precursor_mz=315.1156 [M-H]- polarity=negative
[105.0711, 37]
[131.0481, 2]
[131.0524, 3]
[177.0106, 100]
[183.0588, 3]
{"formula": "C17H17FN2O3", "smiles": "COC(=O)Nc1cc(NC(=O)Cc2ccccc2C)ccc1F", "instrument": "Bruker timsTOF Pro 2", "collision_energy": "40 eV", "ccs": "179.1"}
